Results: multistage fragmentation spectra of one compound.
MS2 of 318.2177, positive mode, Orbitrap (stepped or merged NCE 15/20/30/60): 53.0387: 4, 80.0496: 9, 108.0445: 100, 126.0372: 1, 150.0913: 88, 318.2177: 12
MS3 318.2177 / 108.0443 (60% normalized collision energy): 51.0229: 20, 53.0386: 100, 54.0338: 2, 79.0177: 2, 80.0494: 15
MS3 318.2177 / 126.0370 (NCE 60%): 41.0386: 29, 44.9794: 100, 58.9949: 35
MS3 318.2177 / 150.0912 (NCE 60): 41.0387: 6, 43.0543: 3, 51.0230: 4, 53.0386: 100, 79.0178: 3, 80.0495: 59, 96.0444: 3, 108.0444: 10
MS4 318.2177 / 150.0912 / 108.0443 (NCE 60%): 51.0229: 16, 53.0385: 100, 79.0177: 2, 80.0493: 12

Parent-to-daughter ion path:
C18H28N3O2+, minus C12H22N2O gives C6H6NO+
C18H28N3O2+, minus C9H16N2O gives C9H12NO+, minus C3H6 gives C6H6NO+
Adduct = [M+H]+
Formula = C18H27N3O2
Smiles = CCCOc1ccc(CN2CCN(C(=O)C3CCC3)CC2)cn1
Name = 1-CYCLOBUTANECARBONYL-4-[(6-PROPOXYPYRIDIN-3-YL)METHYL]PIPERAZINE
